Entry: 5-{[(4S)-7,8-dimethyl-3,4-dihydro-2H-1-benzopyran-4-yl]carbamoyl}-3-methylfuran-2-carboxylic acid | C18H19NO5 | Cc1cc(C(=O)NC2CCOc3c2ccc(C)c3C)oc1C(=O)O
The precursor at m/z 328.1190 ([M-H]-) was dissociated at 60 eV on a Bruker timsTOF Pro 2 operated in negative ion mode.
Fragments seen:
# m/e  RelativeIntensity [%]  annotation
78.0354  100  C5H4N-
119.0477  2  C8H7O-
121.0654  61  C8H9O-
124.0404  10  C6H6NO2-
146.0608  91  C9H8NO-
147.0436  5  C9H7O2-
148.0782  8
149.0579  5  C9H9O2-
158.0588  4
185.0957  6
200.0671  5
200.0754  4
Collision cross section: 192.7
